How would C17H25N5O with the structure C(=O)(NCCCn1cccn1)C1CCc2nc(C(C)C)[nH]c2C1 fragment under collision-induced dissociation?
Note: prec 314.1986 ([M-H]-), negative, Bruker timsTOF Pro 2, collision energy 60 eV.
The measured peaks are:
mz|Abundance
135.093|100
133.077|3
120.069|7
119.061|9
107.062|12
106.054|3
CCS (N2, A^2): 174.8
